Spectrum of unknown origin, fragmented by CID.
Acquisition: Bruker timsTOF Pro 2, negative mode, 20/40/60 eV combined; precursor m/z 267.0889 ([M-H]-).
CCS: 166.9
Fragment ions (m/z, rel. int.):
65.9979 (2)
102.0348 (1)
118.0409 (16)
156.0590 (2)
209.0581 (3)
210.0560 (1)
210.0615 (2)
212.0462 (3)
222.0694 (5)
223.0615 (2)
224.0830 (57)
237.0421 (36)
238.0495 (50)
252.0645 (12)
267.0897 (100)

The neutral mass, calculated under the [M-H]- assumption, is 267.0889 + 1.0073 = 268.0962 Da.
Candidate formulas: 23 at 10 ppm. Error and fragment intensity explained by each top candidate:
C6H14ClFN8O -0.5 ppm, 85%
C14H12N4O2 +0.6 ppm, 97%
C11H13FN4O3 -3.7 ppm, 88%
C9H12F4N4O +5.4 ppm, 88%
Most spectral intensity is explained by C14H12N4O2; it sits at +0.6 ppm with RDBE 11.
With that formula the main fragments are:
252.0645 C13H8N4O2-, loss of a methyl radical (CH3)
238.0495 C12H6N4O2-, loss of C2H5
237.0421 C12H5N4O2-, loss of C2H6
118.0409 C6H4N3-, loss of C8H7NO2
The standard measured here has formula C14H12N4O2 and structure CCc1cc(-c2nc(-c3ccncc3)no2)cc(=O)[nH]1.
